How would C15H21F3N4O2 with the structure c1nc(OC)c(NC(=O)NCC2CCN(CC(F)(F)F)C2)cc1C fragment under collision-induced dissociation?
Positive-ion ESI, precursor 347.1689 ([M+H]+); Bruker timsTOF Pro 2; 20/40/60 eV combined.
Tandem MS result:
Product m/z|RelativeIntensity
95.062|5
96.069|7
105.046|3
110.022|11
112.038|7
124.064|56
138.053|10
139.088|73
150.043|37
164.069|42
165.067|98
166.083|67
183.111|49
209.091|100
347.170|13
